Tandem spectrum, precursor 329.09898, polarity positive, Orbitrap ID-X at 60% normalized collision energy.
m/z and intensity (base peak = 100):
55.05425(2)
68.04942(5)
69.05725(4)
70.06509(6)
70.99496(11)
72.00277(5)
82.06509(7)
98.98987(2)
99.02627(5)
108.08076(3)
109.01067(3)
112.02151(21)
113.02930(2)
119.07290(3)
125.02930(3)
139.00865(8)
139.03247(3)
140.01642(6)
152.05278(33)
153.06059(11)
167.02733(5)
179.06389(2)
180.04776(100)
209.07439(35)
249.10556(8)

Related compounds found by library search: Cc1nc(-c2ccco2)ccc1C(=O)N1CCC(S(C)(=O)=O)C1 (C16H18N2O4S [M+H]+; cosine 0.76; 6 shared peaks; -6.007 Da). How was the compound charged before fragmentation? [M+H]+. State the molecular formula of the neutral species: C14H20N2O3S2. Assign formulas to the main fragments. 249.10556 C13H17N2OS+, 209.07439 C10H13N2OS+, 180.04776 C9H10NOS+, 153.06059 C8H11NS+, 152.05278 C8H10NS+, 139.00865 C6H5NOS+, 112.02151 C5H6NS+, 70.99496 C3H3S+. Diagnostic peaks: 70.06509 = pyrrolinium (proline/pyrrolidine immonium). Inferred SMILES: Cc1nc(CC2CC2)sc1C(=O)N1CCC(S(C)(=O)=O)C1.
